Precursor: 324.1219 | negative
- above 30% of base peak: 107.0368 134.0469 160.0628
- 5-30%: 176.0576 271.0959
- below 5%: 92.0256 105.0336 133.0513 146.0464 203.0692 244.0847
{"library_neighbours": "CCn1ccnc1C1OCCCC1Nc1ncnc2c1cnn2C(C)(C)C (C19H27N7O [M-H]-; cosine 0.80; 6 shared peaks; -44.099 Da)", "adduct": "[M-H]-", "neutral_mass": "325.1287", "formula": "C15H15N7O2", "fragments": "271.0959 C12H11N6O2-, 203.0692 C8H7N6O-, 160.0628 C7H6N5-, 134.0469 C5H4N5-", "smiles": "N#CCCn1ncc2c(NCCNC(=O)c3ccco3)ncnc21", "instrument": "Bruker timsTOF Pro 2", "collision_energy": "40 eV", "ccs": "179.2"}
